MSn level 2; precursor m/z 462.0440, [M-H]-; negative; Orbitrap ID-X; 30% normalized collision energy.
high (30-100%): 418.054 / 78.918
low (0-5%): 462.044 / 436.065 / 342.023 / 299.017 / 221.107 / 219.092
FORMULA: C23H18BrN3O3
NEUTRAL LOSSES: CO2 (carbon dioxide) to 418.054
DIAGNOSTIC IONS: 78.918 = bromide
RDBE: 16
SMILES: C(C#N)(=Cc1cc(C)n(-c2ccc(C(=O)O)cc2)c1C)C(=O)Nc1cccc(Br)c1
